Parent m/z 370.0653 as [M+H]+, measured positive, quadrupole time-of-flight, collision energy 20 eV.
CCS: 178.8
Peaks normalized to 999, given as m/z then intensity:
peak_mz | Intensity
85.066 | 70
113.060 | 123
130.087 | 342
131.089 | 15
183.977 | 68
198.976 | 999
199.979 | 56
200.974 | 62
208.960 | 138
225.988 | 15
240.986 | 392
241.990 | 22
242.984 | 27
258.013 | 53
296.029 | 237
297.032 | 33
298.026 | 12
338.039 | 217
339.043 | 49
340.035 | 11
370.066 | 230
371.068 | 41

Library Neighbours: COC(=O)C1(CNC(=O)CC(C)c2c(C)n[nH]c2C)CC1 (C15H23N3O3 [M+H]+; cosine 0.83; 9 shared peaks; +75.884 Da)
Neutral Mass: 369.0576
Formula: C16H20BrNO4
Fragments: 338.039 C15H17BrNO3+; 296.029 C13H15BrNO2+; 240.986 C10H10BrO2+; 198.976 C8H8BrO+; 130.087 C6H12NO2+
Smiles: COC(=O)CC(NC(=O)C1CCOCC1)c1ccc(Br)cc1
